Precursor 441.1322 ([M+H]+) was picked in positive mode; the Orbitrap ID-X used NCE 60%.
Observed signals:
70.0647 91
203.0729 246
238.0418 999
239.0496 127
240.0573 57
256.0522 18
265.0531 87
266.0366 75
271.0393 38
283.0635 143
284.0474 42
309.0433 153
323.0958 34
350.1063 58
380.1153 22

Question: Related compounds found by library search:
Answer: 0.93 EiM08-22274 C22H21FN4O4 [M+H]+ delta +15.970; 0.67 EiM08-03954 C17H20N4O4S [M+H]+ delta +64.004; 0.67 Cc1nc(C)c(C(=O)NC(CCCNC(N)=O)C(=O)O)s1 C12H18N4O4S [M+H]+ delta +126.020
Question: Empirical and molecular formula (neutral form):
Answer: C22H21ClN4O4
Question: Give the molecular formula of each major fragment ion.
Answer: 350.1063 C20H17ClN3O+, 309.0433 C17H10ClN2O2+, 283.0635 C16H12ClN2O+, 266.0366 C16H9ClNO+, 265.0531 C16H10ClN2+, 238.0418 C15H9ClN+, 203.0729 C15H9N+, 70.0647 C4H8N+
Question: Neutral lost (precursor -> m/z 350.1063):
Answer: C2H5NO3
Question: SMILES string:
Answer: NC(=O)NCCCC(NC(=O)c1cc(-c2ccc(Cl)cc2)nc2ccccc12)C(=O)O
Question: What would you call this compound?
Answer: EiM08-22269
